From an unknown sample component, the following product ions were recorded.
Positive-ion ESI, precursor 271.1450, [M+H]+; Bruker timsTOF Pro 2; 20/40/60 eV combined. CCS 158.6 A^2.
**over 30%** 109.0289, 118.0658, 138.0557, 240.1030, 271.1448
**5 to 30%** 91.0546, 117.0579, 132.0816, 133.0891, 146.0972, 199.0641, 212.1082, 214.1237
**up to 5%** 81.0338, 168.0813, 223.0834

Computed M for [M+H]+: 271.1450 - 1.0073 = 270.1377
The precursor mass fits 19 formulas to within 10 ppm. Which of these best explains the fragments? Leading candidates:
C13H19FN2O3 -0.9 ppm, 74%
C16H18N2O2 +3.3 ppm, 99%
C11H19ClN6 +6.5 ppm, 74%
C13H22N2O2S -9.2 ppm, 74%
Fragment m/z 168.0813 (C12H10N+) is derivable from C16H18N2O2 only; C11H19ClN6 lacks the atoms for it.
On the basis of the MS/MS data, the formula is C16H18N2O2 (+3.3 ppm; 9 rings and double bonds).
Product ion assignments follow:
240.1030 C15H14NO2+, loss of methylamine (CH5N)
214.1237 C14H16NO+, loss of C2H3NO
138.0557 C7H8NO2+, loss of C9H11N
133.0891 C9H11N+, loss of C7H8NO2
132.0816 C9H10N+, loss of C7H9NO2
118.0658 C8H8N+, loss of C8H11NO2
109.0289 C6H5O2+, loss of C10H14N2
Q: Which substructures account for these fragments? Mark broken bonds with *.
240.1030 *C(=O)c1occc1CN1c2ccccc2CC1C
214.1237 *c1occc1CN1c2ccccc2CC1C
138.0557 *Cc1ccoc1C(=O)NC
133.0891 *N1c2ccccc2CC1C
Assigned: N-methyl-3-[(2-methyl-2,3-dihydro-1H-indol-1-yl)methyl]furan-2-carboxamide / C16H18N2O2 / CNC(=O)c1occc1CN1c2ccccc2CC1C
